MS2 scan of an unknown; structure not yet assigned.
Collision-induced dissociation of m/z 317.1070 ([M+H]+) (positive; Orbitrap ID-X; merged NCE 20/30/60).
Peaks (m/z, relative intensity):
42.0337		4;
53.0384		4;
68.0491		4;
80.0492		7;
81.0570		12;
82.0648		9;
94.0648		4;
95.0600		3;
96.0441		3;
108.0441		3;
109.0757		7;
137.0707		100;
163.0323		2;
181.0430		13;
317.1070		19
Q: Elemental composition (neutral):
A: C15H16N4O2S
Q: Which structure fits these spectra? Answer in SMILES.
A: COc1ncc(Cn2cnc3sc(C)c(C)c3c2=O)c(C)n1
